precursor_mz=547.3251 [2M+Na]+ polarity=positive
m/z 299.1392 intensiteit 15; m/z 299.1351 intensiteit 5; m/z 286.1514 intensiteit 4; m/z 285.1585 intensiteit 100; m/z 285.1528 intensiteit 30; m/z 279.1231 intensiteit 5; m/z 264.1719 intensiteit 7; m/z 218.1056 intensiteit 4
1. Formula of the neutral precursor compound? C15H22N2O2
2. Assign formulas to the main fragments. 285.1585 C15H22N2NaO2+, 218.1056 C12H14N2O2+
3. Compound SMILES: CCOc1ccccc1CNC(=O)C1CCNCC1
4. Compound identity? N-[(2-ethoxyphenyl)methyl]piperidine-4-carboxamide
5. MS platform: Bruker timsTOF Pro 2
6. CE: 20 eV
7. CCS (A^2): 231.3
